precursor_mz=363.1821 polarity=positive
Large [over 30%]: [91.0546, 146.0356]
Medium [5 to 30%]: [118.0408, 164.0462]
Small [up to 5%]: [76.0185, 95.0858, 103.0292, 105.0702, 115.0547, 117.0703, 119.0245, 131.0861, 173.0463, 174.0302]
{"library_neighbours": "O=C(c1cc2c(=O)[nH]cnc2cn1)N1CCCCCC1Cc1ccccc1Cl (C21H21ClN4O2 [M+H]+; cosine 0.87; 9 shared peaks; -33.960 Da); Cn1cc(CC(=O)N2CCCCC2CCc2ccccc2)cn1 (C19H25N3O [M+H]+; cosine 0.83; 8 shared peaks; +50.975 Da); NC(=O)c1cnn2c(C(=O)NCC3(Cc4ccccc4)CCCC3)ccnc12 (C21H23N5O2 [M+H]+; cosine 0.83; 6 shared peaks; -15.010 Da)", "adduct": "[M+H]+", "neutral_mass": "362.1743", "candidate_formulas": "C21H22N4O2 (+1.5 ppm), C18H23FN4O3 (-1.6 ppm), C13H26F4N4OS (-4.2 ppm), C14H19FN10O (+5.8 ppm), C10H24F2N6O6 (+6.3 ppm); 68 CHNOPSFCl formulas within 10 ppm", "formula": "C21H22N4O2", "smiles": "O=C(NCC1CCC(c2ccccc2)CC1)c1cc2c(=O)[nH]cnc2cn1", "name": "4-oxo-N-[(4-phenylcyclohexyl)methyl]-3H,4H-pyrido[3,4-d]pyrimidine-6-carboxamide", "instrument": "Bruker timsTOF Pro 2", "collision_energy": "60 eV", "ccs": "201.5"}
